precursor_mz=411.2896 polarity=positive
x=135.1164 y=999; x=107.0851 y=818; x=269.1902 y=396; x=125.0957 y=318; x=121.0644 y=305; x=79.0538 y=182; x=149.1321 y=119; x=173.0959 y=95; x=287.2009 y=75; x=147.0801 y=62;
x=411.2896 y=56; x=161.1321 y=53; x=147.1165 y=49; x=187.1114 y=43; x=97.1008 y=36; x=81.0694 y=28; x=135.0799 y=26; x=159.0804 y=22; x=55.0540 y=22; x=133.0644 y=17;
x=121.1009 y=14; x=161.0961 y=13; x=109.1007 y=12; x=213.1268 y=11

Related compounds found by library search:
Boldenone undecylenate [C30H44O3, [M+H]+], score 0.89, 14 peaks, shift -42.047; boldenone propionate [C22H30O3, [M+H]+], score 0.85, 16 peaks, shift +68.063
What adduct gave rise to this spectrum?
[M+H]+
Candidate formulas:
C19H40ClFN4O2 (-0.1 ppm), C27H38O3 (+0.6 ppm), C15H33F3N10 (-4.5 ppm); 17 CHNOPSFCl formulas within 5 ppm
What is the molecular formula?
C27H38O3
Main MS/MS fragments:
269.1902 C19H25O+, 135.1164 C10H15+, 125.0957 C8H13O+, 121.0644 C8H9O+, 107.0851 C8H11+
What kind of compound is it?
Steroid esters
SMILES:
C12(C)CCC3C(CCC4=CC(=O)C=CC43C)C1CCC2OC(=O)CCC1CCCC1
Can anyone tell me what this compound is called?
Boldenone Cypionate
MS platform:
Orbitrap ID-X
Which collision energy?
NCE 20
